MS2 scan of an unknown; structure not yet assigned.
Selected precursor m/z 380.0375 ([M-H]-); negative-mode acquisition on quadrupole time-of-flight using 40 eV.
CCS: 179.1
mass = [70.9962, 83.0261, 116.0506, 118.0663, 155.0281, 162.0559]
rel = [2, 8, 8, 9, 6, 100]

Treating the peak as [M-H]- leaves a neutral of 380.0375 + 1.0073 = 381.0448 Da.
Taking C15H15N3O5S2 from the 168 candidates at 10 ppm (-1.4 ppm error, RDBE 10).
Assign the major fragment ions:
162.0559 C9H8NO2-, loss of C6H6N2O3S2
155.0281 C6H7N2OS-, loss of C9H7NO4S
118.0663 C8H8N-, loss of C7H6N2O5S2
116.0506 C8H6N-, loss of C7H8N2O5S2
Fragmentation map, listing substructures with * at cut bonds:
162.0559 *N1c2ccccc2CC1C(=O)O
155.0281 *c1sc(NC(C)=O)nc1C
118.0663 *C1Cc2ccccc2N1*
116.0506 *C1Cc2ccccc2N1*
The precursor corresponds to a C15H15N3O5S2 species with structure CC(=O)Nc1nc(C)c(S(=O)(=O)N2c3ccccc3CC2C(=O)O)s1.
